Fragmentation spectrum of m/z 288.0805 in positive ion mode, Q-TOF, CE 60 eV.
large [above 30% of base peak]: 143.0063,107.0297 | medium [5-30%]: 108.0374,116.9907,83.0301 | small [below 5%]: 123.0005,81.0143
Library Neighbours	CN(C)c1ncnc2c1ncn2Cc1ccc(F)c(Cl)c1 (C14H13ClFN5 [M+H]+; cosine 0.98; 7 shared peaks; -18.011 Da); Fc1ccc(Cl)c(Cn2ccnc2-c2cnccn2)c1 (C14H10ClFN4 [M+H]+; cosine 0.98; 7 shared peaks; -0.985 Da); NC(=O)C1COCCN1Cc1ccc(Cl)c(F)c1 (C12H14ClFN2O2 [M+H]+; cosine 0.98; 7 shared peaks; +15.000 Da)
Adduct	[M+H]+
Formula	C13H15ClFNO3
Rdbe	6
Groups	ester; methoxy; tertiary amine; benzene ring; morpholine; aryl fluoride; aryl chloride
Smiles	COC(=O)C1CN(Cc2cc(F)ccc2Cl)CCO1
